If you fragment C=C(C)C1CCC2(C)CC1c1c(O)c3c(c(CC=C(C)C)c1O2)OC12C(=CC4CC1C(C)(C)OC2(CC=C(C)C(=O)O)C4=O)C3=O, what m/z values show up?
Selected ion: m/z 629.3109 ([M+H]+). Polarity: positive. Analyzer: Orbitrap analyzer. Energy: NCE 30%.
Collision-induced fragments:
213.0546 [153] | 213.0909 [277] | 229.1223 [237] | 255.1014 [297] | 273.1488 [244] | 299.1280 [458] | 419.2219 [109] | 447.1807 [87] | 462.2030 [184] | 487.1751 [698] | 509.2321 [146] | 527.2423 [999] | 545.2531 [647] | 561.2477 [86] | 573.2483 [418] | 601.3160 [145]
